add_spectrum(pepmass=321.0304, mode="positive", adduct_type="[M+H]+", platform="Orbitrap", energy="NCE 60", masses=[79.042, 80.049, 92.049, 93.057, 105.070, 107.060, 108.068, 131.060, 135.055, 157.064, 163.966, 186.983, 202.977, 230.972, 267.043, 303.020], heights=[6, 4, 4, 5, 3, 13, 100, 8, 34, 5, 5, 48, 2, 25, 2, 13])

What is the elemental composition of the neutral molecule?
C14H10Cl2N4O
Assign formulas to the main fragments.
303.020 C14H9Cl2N4+, 186.983 C7H5Cl2N2+, 135.055 C7H7N2O+, 108.068 C6H8N2+, 107.060 C6H7N2+, 93.057 C6H7N+, 92.049 C6H6N+, 79.042 C5H5N+
Elucidated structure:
O=C(NCc1ccncc1)c1cn2cc(Cl)cc(Cl)c2n1
